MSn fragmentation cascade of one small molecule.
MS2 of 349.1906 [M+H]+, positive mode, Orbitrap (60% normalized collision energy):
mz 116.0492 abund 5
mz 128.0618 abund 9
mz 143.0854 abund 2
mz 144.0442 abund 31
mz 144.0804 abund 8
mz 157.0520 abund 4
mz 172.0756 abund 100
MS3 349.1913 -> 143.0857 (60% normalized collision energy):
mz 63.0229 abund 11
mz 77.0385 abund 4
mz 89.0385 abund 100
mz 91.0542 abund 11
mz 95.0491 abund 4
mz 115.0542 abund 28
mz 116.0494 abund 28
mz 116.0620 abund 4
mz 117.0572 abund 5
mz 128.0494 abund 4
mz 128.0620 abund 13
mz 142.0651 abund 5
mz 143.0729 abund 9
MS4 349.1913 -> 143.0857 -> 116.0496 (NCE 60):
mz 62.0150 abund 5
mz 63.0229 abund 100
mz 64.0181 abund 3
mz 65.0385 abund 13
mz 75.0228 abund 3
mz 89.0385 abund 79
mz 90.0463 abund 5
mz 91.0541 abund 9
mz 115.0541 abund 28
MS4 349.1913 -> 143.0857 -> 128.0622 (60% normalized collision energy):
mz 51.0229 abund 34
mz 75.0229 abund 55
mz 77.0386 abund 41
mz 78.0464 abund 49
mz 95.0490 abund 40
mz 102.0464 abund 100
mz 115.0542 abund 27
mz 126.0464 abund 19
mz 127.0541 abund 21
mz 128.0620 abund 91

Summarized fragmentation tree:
C22H25N2O2+ -(C11H14N2O2)-> C11H11+ -(CH3)-> C10H8+
{"formula": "C22H24N2O2", "smiles": "CCn1cc(C(=O)NCC2(C(O)c3ccccc3)CC2)c2ccccc21"}
